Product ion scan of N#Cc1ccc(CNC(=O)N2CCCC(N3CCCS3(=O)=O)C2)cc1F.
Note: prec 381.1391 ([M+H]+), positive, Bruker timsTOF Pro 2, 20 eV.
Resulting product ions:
231.0802:100 381.1393:25 205.1009:14 167.1183:13 260.1196:9 84.0813:7 139.0869:5
Ion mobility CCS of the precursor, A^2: 186.7
